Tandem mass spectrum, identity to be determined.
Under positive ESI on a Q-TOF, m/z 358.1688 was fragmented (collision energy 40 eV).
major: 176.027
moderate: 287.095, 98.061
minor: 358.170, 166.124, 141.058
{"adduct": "[M+H]+", "formula": "C20H24ClN3O", "smiles": "O=C(C1CCC(NCc2cc(Cl)cc3cccnc23)C1)N1CCCC1"}
